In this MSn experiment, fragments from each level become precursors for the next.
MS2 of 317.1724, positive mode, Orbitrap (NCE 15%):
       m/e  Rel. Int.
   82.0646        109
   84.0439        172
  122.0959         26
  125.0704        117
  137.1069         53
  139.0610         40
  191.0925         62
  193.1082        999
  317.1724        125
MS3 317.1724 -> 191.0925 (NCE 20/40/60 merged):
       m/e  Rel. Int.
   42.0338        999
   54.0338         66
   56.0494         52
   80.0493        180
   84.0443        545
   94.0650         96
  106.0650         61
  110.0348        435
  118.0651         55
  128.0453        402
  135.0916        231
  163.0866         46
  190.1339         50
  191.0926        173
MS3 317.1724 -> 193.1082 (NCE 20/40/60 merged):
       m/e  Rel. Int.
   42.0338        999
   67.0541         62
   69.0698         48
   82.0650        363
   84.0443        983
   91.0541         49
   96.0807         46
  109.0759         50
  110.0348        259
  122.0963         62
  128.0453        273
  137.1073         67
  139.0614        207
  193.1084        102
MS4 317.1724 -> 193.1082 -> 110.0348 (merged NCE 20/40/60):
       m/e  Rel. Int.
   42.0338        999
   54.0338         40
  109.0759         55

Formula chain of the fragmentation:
C15H21N6O2+ -(C6H10N2O)-> C9H11N4O+
C15H21N6O2+ -(C6H8N2O)-> C9H13N4O+ -(C5H9N)-> C4H4N3O+
Adduct	[M+H]+
Formula	C15H20N6O2
Smiles	CCc1cnc(OC2CCN(C(=O)c3cn(C)nn3)CC2)nc1
